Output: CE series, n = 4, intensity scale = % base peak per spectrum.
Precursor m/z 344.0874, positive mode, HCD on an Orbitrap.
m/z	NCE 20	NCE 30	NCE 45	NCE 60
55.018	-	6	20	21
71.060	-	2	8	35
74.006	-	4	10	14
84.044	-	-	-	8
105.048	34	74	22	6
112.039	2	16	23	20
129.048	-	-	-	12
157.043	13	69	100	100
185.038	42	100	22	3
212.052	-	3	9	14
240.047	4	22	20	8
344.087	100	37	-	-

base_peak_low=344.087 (C14H16F2N3O3S+); base_peak_high=157.043 (C6H9N2OS+)
- Fragmented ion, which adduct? [M+H]+
- Which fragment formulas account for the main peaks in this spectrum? 240.047 C11H8F2NO3+, 212.052 C10H8F2NO2+, 185.038 C7H9N2O2S+, 157.043 C6H9N2OS+, 129.048 C5H9N2S+, 112.039 C5H6NO2+, 105.048 C3H9N2S+, 74.006 C2H4NS+
- What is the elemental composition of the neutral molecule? C14H15F2N3O3S
- Compound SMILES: CN=C1SC(CC(=O)Nc2ccc(OC(F)F)cc2)C(=O)N1C
